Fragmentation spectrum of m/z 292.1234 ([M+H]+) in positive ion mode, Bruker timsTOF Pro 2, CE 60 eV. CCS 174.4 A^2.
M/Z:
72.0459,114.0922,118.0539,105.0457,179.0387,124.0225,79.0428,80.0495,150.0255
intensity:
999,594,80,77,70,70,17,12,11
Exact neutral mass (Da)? 291.1154
Molecular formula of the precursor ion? C13H18N5OS+
Identify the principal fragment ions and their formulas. 179.0387 C7H7N4S+, 114.0922 C6H12NO+, 72.0459 C3H6NO+
Formula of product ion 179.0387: C7H7N4S+
What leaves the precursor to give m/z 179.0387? C6H11NO
What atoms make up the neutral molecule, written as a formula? C13H17N5OS
Rings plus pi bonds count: 8
Functional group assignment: amide; thioether; pyridine
SMILES: CN(C)C(=O)CCCSc1n[nH]c(-c2cccnc2)n1
